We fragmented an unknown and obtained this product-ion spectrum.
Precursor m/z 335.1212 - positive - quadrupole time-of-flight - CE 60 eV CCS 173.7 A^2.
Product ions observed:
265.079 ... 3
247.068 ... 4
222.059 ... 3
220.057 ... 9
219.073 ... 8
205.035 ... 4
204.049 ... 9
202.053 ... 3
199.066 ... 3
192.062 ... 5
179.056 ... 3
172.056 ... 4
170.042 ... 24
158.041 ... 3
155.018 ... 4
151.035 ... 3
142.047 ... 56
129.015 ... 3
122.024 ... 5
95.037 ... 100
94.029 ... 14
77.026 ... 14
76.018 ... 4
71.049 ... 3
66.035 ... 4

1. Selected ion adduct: [M+H]+
2. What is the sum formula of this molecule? C17H16F2N2O3
3. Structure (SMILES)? CN(C(=O)c1ccnc(OC2CCOC2)c1)c1cc(F)ccc1F
